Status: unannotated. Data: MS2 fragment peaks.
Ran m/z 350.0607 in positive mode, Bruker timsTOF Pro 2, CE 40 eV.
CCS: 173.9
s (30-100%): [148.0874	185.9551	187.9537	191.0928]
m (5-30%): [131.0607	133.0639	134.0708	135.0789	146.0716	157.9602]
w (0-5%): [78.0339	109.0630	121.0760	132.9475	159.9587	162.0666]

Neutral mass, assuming [M+H]+: 350.0607 - 1.0073 = 349.0534 Da.
Elemental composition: C14H16BrN5O, -1.1 ppm, RDBE 9.
Explained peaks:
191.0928 C9H11N4O+, loss of C5H6BrN
185.9551 C6H5BrNO+, loss of C8H12N4
148.0874 C8H10N3+, loss of C6H7BrN2O
146.0716 C8H8N3+, loss of C6H9BrN2O
134.0708 C7H8N3+, loss of C7H9BrN2O
Give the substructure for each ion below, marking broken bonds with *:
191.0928 *C(=O)N1CCCC1c1ccc(N)nn1
185.9551 *C(=O)c1cc(Br)cn1C
146.0716 *c1ccc(C2CCCN2*)nn1
134.0708 *CCC(*)c1ccc(N)nn1
The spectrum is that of 6-[1-(4-bromo-1-methyl-1H-pyrrole-2-carbonyl)pyrrolidin-2-yl]pyridazin-3-amine, C14H16BrN5O, SMILES Cn1cc(Br)cc1C(=O)N1CCCC1c1ccc(N)nn1.
